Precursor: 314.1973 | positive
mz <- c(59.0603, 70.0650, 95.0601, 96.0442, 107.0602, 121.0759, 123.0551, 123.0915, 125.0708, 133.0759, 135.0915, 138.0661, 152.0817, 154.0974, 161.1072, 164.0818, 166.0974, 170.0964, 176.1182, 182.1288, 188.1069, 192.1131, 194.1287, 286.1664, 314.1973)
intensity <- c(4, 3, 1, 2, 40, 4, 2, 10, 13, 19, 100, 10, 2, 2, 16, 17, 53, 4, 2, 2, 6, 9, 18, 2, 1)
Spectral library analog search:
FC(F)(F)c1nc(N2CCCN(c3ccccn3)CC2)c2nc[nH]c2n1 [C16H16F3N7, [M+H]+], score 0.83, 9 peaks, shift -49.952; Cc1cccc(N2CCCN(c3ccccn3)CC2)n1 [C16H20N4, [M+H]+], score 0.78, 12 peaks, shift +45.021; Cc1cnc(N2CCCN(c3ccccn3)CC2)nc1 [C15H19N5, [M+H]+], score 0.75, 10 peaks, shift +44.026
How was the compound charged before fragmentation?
[M+H]+
Suggest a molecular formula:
C17H23N5O
Calculated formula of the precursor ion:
C17H24N5O+
Which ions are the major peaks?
194.1287 C10H16N3O+; 166.0974 C8H12N3O+; 164.0818 C8H10N3O+; 161.1072 C10H13N2+; 135.0915 C8H11N2+; 133.0759 C8H9N2+; 125.0708 C6H9N2O+; 107.0602 C6H7N2+
Compound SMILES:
CCOc1cc(N2CCCN(c3ccccn3)CC2)nc(C)n1
Which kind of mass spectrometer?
Orbitrap ID-X
Collision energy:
NCE 45%
